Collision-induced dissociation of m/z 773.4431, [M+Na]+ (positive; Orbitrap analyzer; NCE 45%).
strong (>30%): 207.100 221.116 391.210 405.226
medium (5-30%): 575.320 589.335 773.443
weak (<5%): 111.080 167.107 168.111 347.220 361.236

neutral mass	750.4554
formula	C41H66O12
np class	Polyketides > Polyethers > Macrotetrolides
smiles	CCC1CC2CCC(O2)C(C)C(=O)OC(C)CC2CCC(O2)C(C)C(=O)OC(C)CC2CCC(O2)C(C)C(=O)OC(C)CC2CCC(O2)C(C)C(=O)O1
name	Monactin
main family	Streptomycetaceae
